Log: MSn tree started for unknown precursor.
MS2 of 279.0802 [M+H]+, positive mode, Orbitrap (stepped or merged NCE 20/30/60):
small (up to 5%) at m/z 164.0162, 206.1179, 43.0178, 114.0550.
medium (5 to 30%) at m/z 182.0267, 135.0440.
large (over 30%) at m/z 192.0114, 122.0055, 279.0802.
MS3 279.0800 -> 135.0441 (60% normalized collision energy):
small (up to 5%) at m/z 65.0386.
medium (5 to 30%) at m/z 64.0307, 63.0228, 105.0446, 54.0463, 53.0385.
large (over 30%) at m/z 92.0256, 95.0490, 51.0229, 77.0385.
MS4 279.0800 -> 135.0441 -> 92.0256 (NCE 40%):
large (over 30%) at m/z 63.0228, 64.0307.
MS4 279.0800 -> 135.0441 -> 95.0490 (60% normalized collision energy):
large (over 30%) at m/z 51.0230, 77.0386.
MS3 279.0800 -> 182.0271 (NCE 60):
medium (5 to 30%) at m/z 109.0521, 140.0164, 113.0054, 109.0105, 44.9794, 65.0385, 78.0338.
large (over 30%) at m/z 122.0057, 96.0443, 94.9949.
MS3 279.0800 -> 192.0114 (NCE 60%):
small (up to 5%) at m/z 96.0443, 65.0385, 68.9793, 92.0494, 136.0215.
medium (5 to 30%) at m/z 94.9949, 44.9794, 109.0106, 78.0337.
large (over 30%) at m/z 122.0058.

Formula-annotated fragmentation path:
C13H15N2O3S+ -(C4H9NO)-> C9H6NO2S+
{"formula": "C13H14N2O3S", "smiles": "S1CC(=O)Nc2cc(C(=O)N3CC(C)(O)C3)ccc21"}
